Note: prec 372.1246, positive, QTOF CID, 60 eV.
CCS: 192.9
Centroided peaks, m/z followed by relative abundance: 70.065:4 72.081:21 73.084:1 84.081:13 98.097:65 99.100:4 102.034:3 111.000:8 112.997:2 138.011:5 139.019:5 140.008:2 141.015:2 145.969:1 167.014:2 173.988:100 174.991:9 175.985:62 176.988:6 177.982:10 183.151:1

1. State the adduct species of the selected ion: [M+H]+
2. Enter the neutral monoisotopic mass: 371.1167
3. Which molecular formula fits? C17H23Cl2N3O2
4. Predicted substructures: amide; tertiary amine; benzene ring; piperidine; aryl chloride
5. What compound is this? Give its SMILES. O=C(CN(CC)CC(=O)Nc1cc(Cl)ccc1Cl)N1CCCCC1
